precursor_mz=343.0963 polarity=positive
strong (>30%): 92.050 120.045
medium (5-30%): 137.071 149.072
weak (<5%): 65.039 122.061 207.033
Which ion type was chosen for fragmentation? [M+H]+
Formulas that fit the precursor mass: C17H15ClN4O2 (+2.0 ppm), C8H16F5N4O3P (+2.9 ppm), C8H16F2N8OS2 (+9.8 ppm); 105 CHNOPSFCl formulas within 10 ppm
Composition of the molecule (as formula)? C17H15ClN4O2
Predicted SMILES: Cc1ccc(C(=O)NCCc2nc(-c3ccc(Cl)cc3)no2)cn1
Putative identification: N-{2-[3-(4-chlorophenyl)-1,2,4-oxadiazol-5-yl]ethyl}-6-methylpyridine-3-carboxamide
Which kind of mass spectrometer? Bruker timsTOF Pro 2
CE: 40 eV
CCS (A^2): 180.1
